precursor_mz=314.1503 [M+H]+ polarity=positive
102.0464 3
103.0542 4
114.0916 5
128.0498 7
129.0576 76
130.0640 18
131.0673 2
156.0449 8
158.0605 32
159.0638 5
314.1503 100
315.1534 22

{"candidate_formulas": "C17H19N3O3 (+1.2 ppm), C14H23ClF3NO (+3.2 ppm), C15H24NO4P (-4.1 ppm); 35 CHNOPSFCl formulas within 10 ppm", "formula": "C17H19N3O3", "fragments": "158.0605 C10H8NO+; 156.0449 C10H6NO+; 129.0576 C9H7N+; 128.0498 C9H6N+; 114.0916 C6H12NO+", "smiles": "COCC1(C(N)=O)CCCN1C(=O)c1cccc2cnccc12", "instrument": "Bruker timsTOF Pro 2", "collision_energy": "stepped 20/40/60 eV", "ccs": "173.7"}
